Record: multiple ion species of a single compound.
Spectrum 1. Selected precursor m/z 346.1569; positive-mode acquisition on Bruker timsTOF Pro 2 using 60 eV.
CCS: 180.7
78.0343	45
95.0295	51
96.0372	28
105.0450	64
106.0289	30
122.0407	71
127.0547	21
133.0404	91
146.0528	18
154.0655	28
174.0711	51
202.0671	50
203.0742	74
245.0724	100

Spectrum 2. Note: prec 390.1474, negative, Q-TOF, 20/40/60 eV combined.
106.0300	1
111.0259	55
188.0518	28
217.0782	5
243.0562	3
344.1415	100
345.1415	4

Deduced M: 345.1496 from 346.1569 as [M+H]+, 345.1492 from 390.1474 as [M+HCOO]-.
Question: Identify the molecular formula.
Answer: C18H20FN3O3
Question: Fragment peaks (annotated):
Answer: from the [M+H]+ precursor, 245.0724 C13H10FN2O2+, 203.0742 C12H10FNO+, 174.0711 C11H9FN+, 105.0450 C6H5N2+, 95.0295 C6H4F+
Question: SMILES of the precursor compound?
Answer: O=C(NCc1ccc(Oc2ccc(F)cc2)nc1)NCC1CCOC1
